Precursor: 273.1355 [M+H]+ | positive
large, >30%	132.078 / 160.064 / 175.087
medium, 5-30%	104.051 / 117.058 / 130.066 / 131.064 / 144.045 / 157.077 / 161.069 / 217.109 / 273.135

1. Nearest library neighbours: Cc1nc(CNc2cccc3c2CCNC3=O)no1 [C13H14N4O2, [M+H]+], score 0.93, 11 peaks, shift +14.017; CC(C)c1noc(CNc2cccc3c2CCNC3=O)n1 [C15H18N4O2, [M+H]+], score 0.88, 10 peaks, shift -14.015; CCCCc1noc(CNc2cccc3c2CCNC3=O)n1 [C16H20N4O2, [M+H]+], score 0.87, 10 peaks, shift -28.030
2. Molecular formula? C14H16N4O2
3. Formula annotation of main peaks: 175.087 C10H11N2O+, 160.064 C9H8N2O+, 117.058 C8H7N+
4. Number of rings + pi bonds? 9
5. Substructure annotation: lactam; aniline nitrogen; benzene ring
6. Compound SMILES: CCc1nc(CNc2cccc3c2CCNC3=O)no1
7. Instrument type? Bruker timsTOF Pro 2
8. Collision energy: stepped 20/40/60 eV
9. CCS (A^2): 167.9
